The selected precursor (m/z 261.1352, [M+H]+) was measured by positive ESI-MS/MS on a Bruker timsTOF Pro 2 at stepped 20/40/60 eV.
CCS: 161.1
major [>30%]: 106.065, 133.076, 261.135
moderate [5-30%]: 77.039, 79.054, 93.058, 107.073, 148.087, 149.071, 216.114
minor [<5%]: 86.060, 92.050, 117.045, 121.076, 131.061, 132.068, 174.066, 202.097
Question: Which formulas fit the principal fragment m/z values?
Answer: 216.114 C12H14N3O+, 107.073 C7H9N+, 106.065 C7H8N+
Question: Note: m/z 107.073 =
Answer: C7H9N+
Question: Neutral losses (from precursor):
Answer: CH3NO (formamide (or NH3 + CO)) to 216.114
Question: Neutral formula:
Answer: C13H16N4O2
Question: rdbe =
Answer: 8
Question: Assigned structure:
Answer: Cc1ccc(Cc2noc(C(C)(C)C(N)=O)n2)cn1
